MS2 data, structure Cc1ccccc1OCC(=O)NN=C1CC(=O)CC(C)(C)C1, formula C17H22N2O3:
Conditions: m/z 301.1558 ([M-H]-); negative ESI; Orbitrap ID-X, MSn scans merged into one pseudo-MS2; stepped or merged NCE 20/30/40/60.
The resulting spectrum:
**big peaks (> 30 %)** 107.0501 [C7H7O-]; 137.0970
**mid-size peaks (5–30 %)** 81.0345 [C5H5O-]; 106.0425 [C7H6O-]; 121.0659 [C8H9O-]; 123.0814 [C8H11O-]; 301.1549 [C17H21N2O3-]
**small peaks (≤ 5 %)** 165.0917
